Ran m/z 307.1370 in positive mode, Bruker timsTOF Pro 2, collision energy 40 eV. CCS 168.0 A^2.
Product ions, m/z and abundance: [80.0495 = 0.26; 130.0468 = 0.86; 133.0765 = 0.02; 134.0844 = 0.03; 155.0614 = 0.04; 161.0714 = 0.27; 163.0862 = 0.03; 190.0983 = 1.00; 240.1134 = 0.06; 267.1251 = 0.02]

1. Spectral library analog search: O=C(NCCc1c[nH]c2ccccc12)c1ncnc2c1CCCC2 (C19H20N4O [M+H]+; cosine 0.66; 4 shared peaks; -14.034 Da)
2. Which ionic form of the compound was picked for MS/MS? [M+H]+
3. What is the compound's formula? C15H16F2N4O
4. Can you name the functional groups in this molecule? lactam; pyridine
5. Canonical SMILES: O=C1CCCN1c1ccc(NCc2cccn2C(F)F)nc1
6. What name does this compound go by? 1-[6-({[1-(difluoromethyl)-1H-pyrrol-2-yl]methyl}amino)pyridin-3-yl]pyrrolidin-2-one
